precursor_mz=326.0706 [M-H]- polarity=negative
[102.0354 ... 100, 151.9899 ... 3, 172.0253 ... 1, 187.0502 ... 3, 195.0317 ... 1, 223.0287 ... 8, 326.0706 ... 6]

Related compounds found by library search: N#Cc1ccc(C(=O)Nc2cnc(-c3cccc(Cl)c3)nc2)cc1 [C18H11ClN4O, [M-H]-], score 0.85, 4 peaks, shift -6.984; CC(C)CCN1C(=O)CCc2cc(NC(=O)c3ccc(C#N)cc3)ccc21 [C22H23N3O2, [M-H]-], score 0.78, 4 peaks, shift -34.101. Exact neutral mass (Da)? 327.0775. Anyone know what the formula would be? C17H14ClN3O2. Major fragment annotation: 223.0287 C10H8ClN2O2-; 187.0502 C10H7N2O2-; 151.9899 C7H3ClNO-; 102.0354 C7H4N-. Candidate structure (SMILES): CN(C)C(=O)c1cc(NC(=O)c2cccc(C#N)c2)ccc1Cl. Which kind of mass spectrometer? Bruker timsTOF Pro 2. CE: 40 eV. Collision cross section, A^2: 180.3.
